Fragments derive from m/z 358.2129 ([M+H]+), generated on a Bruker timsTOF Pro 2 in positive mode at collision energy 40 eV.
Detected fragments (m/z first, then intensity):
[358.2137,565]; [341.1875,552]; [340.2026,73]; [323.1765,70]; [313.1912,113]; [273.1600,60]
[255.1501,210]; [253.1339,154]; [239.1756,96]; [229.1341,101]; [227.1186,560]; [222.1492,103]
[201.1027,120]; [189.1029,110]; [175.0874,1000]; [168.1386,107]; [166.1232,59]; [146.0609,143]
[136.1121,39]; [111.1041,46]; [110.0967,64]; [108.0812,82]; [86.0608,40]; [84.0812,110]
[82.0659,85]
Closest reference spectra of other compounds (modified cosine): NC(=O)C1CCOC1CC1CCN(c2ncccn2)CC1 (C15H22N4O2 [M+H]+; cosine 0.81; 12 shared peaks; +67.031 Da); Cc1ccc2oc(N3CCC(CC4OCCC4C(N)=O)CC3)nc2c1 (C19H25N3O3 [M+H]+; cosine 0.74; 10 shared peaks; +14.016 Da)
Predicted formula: C20H27N3O3
Note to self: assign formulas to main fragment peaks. 341.1875 C20H25N2O3+; 255.1501 C16H19N2O+; 253.1339 C16H17N2O+; 227.1186 C14H15N2O+; 175.0874 C10H11N2O+
Annotated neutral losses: H3N (ammonia) to 341.1875
How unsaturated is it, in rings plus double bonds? 9
2D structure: O(CCN1CCC(CC2OCCC2C(N)=O)CC1)c1cccc(C#N)c1
